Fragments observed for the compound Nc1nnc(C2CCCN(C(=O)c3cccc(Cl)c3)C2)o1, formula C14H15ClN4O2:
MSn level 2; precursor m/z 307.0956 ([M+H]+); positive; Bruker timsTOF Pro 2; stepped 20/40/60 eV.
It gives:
abundant, > 30 % | 111.0001 [C6H4Cl+], 138.9956 [C7H4ClO+], 307.0963 [C14H16ClN4O2+]
less abundant, 5–30 % | 75.0236 [C6H3+], 152.0824 [C7H10N3O+], 222.0687 [C12H13ClNO+], 235.0638, 264.0905 [C13H15ClN3O+]
low abundance, ≤ 5 % | 74.0159 [C6H2+], 84.0816 [C5H10N+], 112.0764 [C6H10NO+], 151.0983 [C7H11N4+], 246.0796 [C13H13ClN3+], 247.0671
